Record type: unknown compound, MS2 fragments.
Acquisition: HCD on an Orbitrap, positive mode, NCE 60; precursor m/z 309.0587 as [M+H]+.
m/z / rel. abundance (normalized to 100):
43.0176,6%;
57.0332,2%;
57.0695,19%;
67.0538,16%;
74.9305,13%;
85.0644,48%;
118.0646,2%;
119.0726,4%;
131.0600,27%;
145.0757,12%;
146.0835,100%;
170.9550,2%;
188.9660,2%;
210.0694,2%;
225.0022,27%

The [M+H]+ assignment implies a neutral mass of 309.0587 - 1.0073 = 308.0514 Da.
Allowing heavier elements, C14H17BrN2O fits at -3.3 ppm (RDBE 7).
Major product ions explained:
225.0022 C9H10BrN2+, loss of C5H8O
146.0835 C9H10N2+, loss of C5H8BrO
145.0757 C9H9N2+, loss of C5H9BrO
85.0644 C5H9O+, loss of C9H9BrN2
67.0538 C5H7+, loss of C9H11BrN2O
57.0695 C4H9+, loss of C10H9BrN2O; butyl cation
43.0176 C2H3O+, loss of C12H15BrN2
Matched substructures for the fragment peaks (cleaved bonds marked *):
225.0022 *n1ncc2c(Br)c(C)c(C)cc21
146.0835 *c1c(C)c(C)cc2c1cnn2*
145.0757 *c1c(C)c(C)cc2c1cnn2*
85.0644 *C1CCCCO1
Result: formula C14H17BrN2O, SMILES C1CCCOC1n1ncc2c(Br)c(C)c(C)cc21
